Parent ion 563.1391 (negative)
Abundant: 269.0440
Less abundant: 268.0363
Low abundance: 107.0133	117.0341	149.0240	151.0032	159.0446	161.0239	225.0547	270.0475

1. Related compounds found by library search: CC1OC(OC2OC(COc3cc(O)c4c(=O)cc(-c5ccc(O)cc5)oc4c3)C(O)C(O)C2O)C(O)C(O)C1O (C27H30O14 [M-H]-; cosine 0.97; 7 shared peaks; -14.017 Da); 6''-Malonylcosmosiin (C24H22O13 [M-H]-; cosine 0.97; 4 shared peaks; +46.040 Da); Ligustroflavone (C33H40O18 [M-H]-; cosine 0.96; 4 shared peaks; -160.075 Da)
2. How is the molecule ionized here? [M-H]-
3. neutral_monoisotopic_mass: 564.1479
4. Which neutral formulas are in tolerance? C33H21N6O2P (0.0 ppm), C25H22F5N6O2P (+0.3 ppm), C35H24F3O2P (-0.4 ppm), C26H28O14 (-2.7 ppm); 382 CHNOPSFCl formulas within 5 ppm
5. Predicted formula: C26H28O14
6. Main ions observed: 269.0440 C15H9O5-; 268.0363 C15H8O5-
7. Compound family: Phenylpropanoids and polyketides > Flavonoids > Flavonoid glycosides
8. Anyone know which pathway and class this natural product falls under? Shikimates and Phenylpropanoids / Flavonoids / Flavones
9. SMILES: O=c1cc(-c2ccc(O)cc2)oc2cc(OC3OC(CO)C(O)C(O)C3OC3OCC(O)(CO)C3O)cc(O)c12
10. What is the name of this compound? apiin
11. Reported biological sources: Petroselinum crispum, Linum salsoloides, Limonium axillare, Lens culinaris, among others
12. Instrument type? Orbitrap ID-X
13. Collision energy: NCE 60
